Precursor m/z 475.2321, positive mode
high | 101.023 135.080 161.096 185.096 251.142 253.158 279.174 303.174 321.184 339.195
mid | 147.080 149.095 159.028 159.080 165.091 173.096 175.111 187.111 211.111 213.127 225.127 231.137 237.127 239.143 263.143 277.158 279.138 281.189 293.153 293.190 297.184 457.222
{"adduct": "[M+H]+", "candidate_formulas": "C21H39N4O2PS2 (-0.8 ppm), C26H34O8 (-1.1 ppm), C21H34F4O7 (+1.6 ppm), C17H33F3N6O4S (+2.6 ppm), C19H34N6O6S (-2.6 ppm); 98 CHNOPSFCl formulas within 5 ppm", "formula": "C26H34O8", "fragments": "321.184 C22H25O2+; 253.158 C18H21O+; 161.096 C11H13O+", "rdbe": "10", "class": "Pregnane steroids", "smiles": "CC1CC2C(C(O)CC3(C)C2CCC3(O)C(=O)COC(=O)CCC(=O)O)C2(C)C=CC(=O)C=C12", "name": "Methylprednisolone hemisuccinate", "instrument": "Orbitrap ID-X", "collision_energy": "NCE 20%"}
